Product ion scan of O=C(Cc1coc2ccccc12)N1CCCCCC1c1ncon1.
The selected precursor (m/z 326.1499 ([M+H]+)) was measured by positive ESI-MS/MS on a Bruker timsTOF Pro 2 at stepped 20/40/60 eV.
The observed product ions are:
77.039 ... 69 [C6H5+] | 98.097 ... 999 [C6H12N+] | 103.055 ... 135 [C8H7+] | 131.049 ... 717 [C9H7O+] | 159.044 ... 39 [C10H7O2+] | 168.114 ... 589 [C8H14N3O+] | 256.134 ... 156 [C16H18NO2+] | 326.150 ... 213 [C18H20N3O3+]
CCS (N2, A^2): 174.7
